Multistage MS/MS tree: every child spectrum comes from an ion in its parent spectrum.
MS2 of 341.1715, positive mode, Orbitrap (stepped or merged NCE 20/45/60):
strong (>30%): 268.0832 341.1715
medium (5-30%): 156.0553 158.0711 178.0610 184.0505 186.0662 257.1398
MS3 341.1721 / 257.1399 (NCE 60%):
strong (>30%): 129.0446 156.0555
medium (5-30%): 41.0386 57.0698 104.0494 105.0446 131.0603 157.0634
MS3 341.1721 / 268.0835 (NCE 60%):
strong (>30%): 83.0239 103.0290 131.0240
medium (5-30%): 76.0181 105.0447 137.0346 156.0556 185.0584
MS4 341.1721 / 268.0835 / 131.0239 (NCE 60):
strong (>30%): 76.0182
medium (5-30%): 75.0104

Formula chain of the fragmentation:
C17H21N6O2+, minus C3H4N2O gives C14H17N4O+
C17H21N6O2+, minus C4H11N gives C13H10N5O2+, minus C6H7N3O gives C7H3N2O+
Question: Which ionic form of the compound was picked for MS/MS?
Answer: [M+H]+
Question: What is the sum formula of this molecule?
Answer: C17H20N6O2
Question: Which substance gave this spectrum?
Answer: N-BUTYL-5-METHYL-1-[4-(3-METHYL-1,2,4-OXADIAZOL-5-YL)PYRIDIN-2-YL]-1H-PYRAZOLE-4-CARBOXAMIDE
Question: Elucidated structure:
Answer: CCCCNC(=O)c1cnn(-c2cc(-c3nc(C)no3)ccn2)c1C
